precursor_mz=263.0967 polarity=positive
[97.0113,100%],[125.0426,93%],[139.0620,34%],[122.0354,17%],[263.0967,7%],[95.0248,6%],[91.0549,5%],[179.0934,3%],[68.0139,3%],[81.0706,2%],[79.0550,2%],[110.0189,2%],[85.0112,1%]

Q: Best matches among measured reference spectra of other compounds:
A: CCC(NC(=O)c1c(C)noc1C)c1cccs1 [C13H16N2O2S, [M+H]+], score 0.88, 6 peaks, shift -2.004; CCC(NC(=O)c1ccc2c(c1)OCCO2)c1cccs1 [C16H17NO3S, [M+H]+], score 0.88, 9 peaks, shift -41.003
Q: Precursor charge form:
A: [M+H]+
Q: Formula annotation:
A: C12H14N4OS
Q: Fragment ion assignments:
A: 179.0934 C8H11N4O+; 139.0620 C5H7N4O+; 125.0426 C7H9S+; 122.0354 C5H4N3O+; 97.0113 C5H5S+
Q: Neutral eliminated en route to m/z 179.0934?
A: C4H4S
Q: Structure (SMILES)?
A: CCC(NC(=O)c1cncnc1N)c1cccs1
Q: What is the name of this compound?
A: 4-amino-N-[1-(thiophen-2-yl)propyl]pyrimidine-5-carboxamide
Q: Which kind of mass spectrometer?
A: Bruker timsTOF Pro 2
Q: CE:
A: 20/40/60 eV combined
Q: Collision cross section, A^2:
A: 164.5
